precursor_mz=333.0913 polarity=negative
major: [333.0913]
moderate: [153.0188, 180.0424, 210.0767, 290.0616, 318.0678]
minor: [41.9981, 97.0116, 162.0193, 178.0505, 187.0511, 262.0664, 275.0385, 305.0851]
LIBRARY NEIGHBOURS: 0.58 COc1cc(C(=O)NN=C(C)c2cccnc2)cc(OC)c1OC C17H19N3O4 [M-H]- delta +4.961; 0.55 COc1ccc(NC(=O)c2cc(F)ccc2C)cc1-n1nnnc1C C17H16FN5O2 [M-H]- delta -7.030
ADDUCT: [M-H]-
FORMULA: C16H18N2O4S
SMILES: COc1cc(C(=O)NN=Cc2ccsc2C)cc(OC)c1OC
NAME: 3,4,5-trimethoxy-N'-[(2-methyl-3-thienyl)methylene]benzohydrazide
INSTRUMENT: Orbitrap ID-X
COLLISION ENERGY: NCE 20%
